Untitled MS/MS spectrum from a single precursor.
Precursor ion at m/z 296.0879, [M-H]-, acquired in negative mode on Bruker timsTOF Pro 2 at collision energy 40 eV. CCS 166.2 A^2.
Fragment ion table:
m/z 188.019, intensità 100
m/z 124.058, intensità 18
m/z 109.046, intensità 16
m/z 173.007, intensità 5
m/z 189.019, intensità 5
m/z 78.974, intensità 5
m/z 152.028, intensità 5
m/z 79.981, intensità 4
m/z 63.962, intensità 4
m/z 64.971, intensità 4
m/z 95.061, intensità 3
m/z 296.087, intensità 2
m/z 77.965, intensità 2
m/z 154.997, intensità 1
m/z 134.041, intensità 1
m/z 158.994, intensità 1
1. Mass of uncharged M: 297.0947
2. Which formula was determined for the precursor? C13H15FN3O2S-
3. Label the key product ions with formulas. 188.019 C7H7FNO2S-, 173.007 C7H6FO2S-, 152.028 C6H6N3S-, 109.046 C7H6F-, 78.974 HNO2S-
4. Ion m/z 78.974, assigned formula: HNO2S-
5. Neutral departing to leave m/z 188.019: C6H8N2
6. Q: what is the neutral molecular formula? C13H16FN3O2S
7. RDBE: 7
8. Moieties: sulfonamide, benzene ring, pyrazole, aryl fluoride
9. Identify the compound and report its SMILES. Cc1cc(F)ccc1S(=O)(=O)NCc1cn(C)nc1C
